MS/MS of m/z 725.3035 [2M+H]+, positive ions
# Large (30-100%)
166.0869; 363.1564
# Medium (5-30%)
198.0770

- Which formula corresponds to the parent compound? C18H22N2O6
- MS2 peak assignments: 363.1564 C18H23N2O6+; 198.0770 C9H12NO4+; 166.0869 C9H12NO2+
- What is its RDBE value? 9
- Structure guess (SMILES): C(=O)(C1CC(=O)N(c2ccc(OC)c(OC)c2)C1)N1CCC(C(=O)O)C1
- Instrument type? Bruker timsTOF Pro 2
- Which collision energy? stepped 20/40/60 eV
- Collision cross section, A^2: 261.3
